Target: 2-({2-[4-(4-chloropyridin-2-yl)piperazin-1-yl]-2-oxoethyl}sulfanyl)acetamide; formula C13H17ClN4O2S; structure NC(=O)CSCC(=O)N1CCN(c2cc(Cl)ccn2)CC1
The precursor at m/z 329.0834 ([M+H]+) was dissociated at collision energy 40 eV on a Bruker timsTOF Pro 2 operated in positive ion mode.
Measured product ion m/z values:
104.0171: 13; 129.0218: 22; 130.0318: 20; 153.0218: 27; 155.0374: 100; 167.0375: 8; 179.0376: 9; 181.0531: 77; 182.0511: 19; 194.0486: 12; 195.0560: 44; 196.0636: 85; 198.0770: 26; 208.0644: 11; 210.0795: 18; 284.0624: 14
CCS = 167.8
